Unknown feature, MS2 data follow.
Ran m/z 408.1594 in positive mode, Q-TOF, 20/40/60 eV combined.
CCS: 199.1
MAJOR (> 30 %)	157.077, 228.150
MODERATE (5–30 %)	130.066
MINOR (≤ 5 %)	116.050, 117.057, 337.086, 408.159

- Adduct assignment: [M+H]+
- What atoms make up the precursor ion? C22H23ClN5O+
- Assign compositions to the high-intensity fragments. 228.150 C14H18N3+; 157.077 C10H9N2+
- Composition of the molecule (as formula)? C22H22ClN5O
- Sum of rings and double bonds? 14
- Key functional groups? tertiary amine, benzene ring, pyrazole, aryl chloride
- Resolved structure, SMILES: c1ccccc1-n1ccc(CN(CCC)Cc2nnc(-c3ccccc3Cl)o2)n1
